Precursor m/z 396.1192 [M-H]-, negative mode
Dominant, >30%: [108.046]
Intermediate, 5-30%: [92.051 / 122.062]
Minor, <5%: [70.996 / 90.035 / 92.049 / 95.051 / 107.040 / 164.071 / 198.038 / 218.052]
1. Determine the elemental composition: C21H20FN3O2S
2. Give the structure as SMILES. C1CCC(NC(=O)Cn2ccc(C)cc2=O)c2sc(-c3ccc(F)cc3)nc21
3. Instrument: Bruker timsTOF Pro 2
4. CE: 60 eV
5. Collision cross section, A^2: 200.1
